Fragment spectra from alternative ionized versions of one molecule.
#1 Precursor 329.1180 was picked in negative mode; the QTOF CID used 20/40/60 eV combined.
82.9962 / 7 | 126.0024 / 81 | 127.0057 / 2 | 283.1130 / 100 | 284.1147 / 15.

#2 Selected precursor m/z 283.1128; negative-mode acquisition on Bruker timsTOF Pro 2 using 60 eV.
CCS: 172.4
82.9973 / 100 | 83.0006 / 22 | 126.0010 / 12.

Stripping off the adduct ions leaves 284.1198 from 329.1180 as [M+HCOO]-, 284.1201 from 283.1128 as [M-H]-.
{"formula": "C13H20N2O3S", "fragments": "from the [M+HCOO]- precursor, 283.1130 C13H19N2O3S-, 126.0024 C5H4NOS-, 82.9962 C4H3S-", "smiles": "s1cc(C(N)=O)cc1C(=O)NCC(OC)C(C)(C)C", "name": "N2-(2-methoxy-3,3-dimethylbutyl)thiophene-2,4-dicarboxamide"}
